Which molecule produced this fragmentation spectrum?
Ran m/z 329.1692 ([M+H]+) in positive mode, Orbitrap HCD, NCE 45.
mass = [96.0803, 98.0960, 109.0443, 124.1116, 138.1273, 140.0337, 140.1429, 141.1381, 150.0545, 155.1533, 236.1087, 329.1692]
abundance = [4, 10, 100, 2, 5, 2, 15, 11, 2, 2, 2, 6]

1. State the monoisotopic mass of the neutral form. 328.1621
2. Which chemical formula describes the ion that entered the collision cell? C16H26FN2O2S+
3. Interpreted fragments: 141.1381 C8H17N2+; 140.1429 C9H18N+; 138.1273 C9H16N+; 109.0443 C7H6F+; 98.0960 C6H12N+; 96.0803 C6H10N+
4. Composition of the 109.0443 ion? C7H6F+
5. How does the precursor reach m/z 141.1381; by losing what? C8H9FO2S
6. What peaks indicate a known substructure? 109.0443 = fluorobenzyl
7. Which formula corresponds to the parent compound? C16H25FN2O2S
8. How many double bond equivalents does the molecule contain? 5
9. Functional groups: tertiary amine; sulfonamide; benzene ring; piperidine; aryl fluoride
10. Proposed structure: CC(C)N1CCC(CNS(=O)(=O)Cc2ccc(F)cc2)CC1
